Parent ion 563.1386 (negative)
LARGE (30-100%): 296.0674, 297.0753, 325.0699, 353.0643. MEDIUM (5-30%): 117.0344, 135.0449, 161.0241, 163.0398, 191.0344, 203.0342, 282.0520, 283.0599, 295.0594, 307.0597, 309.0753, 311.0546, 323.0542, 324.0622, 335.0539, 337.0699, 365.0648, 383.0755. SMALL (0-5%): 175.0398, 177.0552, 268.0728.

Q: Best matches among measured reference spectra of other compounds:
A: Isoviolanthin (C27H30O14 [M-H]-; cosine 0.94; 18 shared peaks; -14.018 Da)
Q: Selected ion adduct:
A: [M-H]-
Q: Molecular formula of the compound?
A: C26H28O14
Q: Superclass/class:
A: Phenylpropanoids and polyketides > Flavonoids > Flavonoid glycosides
Q: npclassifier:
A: Shikimates and Phenylpropanoids; Flavonoids; Flavones
Q: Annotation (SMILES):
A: O=c1cc(-c2ccc(O)cc2)oc2c(C3OC(CO)C(O)C(O)C3O)c(O)c(C3OCC(O)C(O)C3O)c(O)c12
Q: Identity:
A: Corymboside
Q: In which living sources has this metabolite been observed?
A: Passiflora incarnata, Vicia faba, Vitex polygama, Trigonella foenum-graecum and 36 more
Q: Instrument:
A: Orbitrap ID-X
Q: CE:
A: NCE 60
